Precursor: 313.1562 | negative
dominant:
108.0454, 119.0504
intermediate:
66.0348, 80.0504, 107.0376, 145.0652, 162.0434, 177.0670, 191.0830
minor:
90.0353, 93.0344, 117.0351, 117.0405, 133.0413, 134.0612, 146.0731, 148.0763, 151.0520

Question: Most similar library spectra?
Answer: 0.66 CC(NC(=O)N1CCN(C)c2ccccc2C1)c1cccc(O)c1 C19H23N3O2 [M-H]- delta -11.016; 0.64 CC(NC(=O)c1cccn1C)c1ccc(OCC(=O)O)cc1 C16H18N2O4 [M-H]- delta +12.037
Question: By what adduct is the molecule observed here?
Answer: [M-H]-
Question: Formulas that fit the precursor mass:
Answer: C18H22N2O3 (+1.4 ppm), C16H24F2N2S (+2.1 ppm), C14H26F3O2P (+3.9 ppm), C17H27ClO3 (-4.4 ppm), C16H21F3N2O (+9.2 ppm); 36 CHNOPSFCl formulas within 10 ppm
Question: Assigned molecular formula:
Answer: C18H22N2O3
Question: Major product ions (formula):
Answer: 191.0830 C10H11N2O2-; 177.0670 C9H9N2O2-; 119.0504 C8H7O-; 108.0454 C6H6NO-; 80.0504 C5H6N-
Question: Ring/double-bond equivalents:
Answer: 9
Question: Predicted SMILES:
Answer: c1cc(CCC(C)NC(=O)c2cc(C)nc(O)c2)ccc1OC
Question: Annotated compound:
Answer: 2-hydroxy-N-[4-(4-methoxyphenyl)butan-2-yl]-6-methylpyridine-4-carboxamide
Question: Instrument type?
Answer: Bruker timsTOF Pro 2
Question: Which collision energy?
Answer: 60 eV
Question: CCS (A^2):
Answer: 175.2
